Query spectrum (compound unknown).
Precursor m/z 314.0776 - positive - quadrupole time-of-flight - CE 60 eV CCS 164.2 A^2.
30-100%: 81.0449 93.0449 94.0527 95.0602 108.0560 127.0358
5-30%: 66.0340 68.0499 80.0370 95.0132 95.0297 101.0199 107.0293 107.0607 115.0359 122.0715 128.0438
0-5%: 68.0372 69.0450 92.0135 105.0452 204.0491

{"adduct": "[M+H]+", "formula": "C13H13F2N3O2S", "groups": "sulfonamide, benzene ring, aryl fluoride", "smiles": "Cc1cc(F)c(S(=O)(=O)N(C)Cc2cnccn2)cc1F"}
